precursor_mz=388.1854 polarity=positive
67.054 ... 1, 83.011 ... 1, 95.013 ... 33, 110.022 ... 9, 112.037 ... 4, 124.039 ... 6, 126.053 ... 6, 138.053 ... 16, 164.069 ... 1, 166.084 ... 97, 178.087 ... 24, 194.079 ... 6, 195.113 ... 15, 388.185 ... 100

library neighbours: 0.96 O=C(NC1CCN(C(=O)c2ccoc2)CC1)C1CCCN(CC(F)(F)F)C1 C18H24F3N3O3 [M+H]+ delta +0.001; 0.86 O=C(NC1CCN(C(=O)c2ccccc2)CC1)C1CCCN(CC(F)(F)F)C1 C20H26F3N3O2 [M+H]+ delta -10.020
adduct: [M+H]+
neutral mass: 387.1770
candidate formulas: C19H28F2NO3P (+1.6 ppm), C18H24F3N3O3 (+3.0 ppm), C22H27FNO2P (+4.6 ppm), C24H22FN3O (+8.9 ppm), C16H23F6N3O (+9.3 ppm); 81 CHNOPSFCl formulas within 10 ppm
formula: C18H24F3N3O3
groups: amide, tertiary amine, piperidine, furan, trifluoromethyl
smiles: O=C(NC1CCN(C(=O)c2ccco2)CC1)C1CCCN(CC(F)(F)F)C1
instrument: Bruker timsTOF Pro 2
collision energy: 20/40/60 eV combined
ccs: 185.1
